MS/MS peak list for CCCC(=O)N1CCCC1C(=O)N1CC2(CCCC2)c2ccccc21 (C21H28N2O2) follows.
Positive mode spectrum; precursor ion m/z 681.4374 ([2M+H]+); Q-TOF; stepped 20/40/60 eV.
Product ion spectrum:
ProductMz|Abundance|ion
70.0656|10|C4H8N+
140.1075|59|C8H14NO+
168.1027|100|C9H14NO2+
341.2229|62|C21H29N2O2+
Collision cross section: 263.0
